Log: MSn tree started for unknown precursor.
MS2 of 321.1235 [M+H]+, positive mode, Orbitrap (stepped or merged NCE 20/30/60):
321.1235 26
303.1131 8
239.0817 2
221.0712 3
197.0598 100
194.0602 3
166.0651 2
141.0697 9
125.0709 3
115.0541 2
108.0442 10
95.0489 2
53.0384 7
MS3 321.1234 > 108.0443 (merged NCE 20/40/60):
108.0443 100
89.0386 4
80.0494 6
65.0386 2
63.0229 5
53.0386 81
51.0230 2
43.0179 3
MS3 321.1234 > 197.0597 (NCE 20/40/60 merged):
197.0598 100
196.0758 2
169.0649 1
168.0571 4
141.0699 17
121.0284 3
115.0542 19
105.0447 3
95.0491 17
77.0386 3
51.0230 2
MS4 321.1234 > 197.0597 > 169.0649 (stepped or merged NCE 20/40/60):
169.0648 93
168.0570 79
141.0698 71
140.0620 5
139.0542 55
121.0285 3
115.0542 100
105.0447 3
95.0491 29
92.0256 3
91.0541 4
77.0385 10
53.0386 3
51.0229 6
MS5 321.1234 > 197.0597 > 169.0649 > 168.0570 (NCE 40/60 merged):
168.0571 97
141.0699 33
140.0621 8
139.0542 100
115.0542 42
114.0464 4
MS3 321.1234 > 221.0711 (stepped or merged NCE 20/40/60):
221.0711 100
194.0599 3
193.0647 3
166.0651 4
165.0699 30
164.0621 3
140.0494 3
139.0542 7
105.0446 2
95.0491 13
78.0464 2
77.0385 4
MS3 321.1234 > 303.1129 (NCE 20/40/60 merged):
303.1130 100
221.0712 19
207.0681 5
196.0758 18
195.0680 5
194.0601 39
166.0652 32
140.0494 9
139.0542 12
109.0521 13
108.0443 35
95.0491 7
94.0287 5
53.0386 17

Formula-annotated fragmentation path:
C19H17N2O3+ -(C13H11NO2)-> C6H6NO+
C19H17N2O3+ -(C6H8N2O)-> C13H9O2+ -(CO)-> C12H9O+ -(H)-> C12H8O+
C19H17N2O3+ -(C5H8O2)-> C14H9N2O+
C19H17N2O3+ -(H2O)-> C19H15N2O2+
FORMULA: C19H16N2O3
SMILES: Cc1ccc(C=NNC(=O)c2ccccc2Oc2ccccc2)o1
